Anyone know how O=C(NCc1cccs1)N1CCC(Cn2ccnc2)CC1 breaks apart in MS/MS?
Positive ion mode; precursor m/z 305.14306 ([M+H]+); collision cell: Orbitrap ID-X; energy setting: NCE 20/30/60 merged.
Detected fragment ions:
strong (>30%): 97.01048 98.09626 305.14405
medium (5-30%): 81.04430 237.10615
weak (<5%): 44.04929 91.05397 136.07567 141.10222 192.11346
